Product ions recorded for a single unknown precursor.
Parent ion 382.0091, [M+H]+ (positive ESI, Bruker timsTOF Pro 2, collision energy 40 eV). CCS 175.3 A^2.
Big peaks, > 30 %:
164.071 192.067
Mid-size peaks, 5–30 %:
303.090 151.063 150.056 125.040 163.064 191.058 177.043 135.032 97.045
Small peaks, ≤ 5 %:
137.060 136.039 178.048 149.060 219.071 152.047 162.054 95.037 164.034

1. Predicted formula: C16H13BrFNO4
2. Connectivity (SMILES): O=C(COc1ccccc1F)Nc1cc2c(cc1Br)OCCO2
3. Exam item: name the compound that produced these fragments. N-(7-bromo-2,3-dihydro-1,4-benzodioxin-6-yl)-2-(2-fluorophenoxy)acetamide
